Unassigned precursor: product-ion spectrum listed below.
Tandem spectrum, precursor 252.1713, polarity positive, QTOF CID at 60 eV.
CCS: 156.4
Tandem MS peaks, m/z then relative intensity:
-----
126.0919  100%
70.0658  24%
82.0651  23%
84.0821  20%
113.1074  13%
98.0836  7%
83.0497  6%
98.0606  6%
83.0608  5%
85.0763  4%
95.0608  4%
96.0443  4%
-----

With [M+H]+ as the ion type, we get M = 252.1713 - 1.0073 = 251.1640.
There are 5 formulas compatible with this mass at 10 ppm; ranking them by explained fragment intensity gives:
C13H21N3O2 +2.6 ppm, 100%
C10H22FN3O3 -2.0 ppm, 32%
C8H22ClN7 +6.0 ppm, 32%
In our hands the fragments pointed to C13H21N3O2: +2.6 ppm, RDBE 5.
Assign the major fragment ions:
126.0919 C7H12NO+, loss of C6H10N2O
113.1074 C6H13N2+, loss of C7H9NO2
98.0836 C5H10N2+, loss of C8H12NO2
84.0821 C5H10N+, loss of C8H12N2O2
83.0497 C5H7O+, loss of C8H15N3O
82.0651 C5H8N+, loss of C8H14N2O2
70.0658 C4H8N+, loss of C9H14N2O2
Bond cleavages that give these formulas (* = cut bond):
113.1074 *CN1CCCN(*)CC1
98.0836 *N1CCCN(*)CC1
The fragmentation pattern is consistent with CCC(=O)N1CCCN(Cc2cc(C)on2)CC1, formula C13H21N3O2.
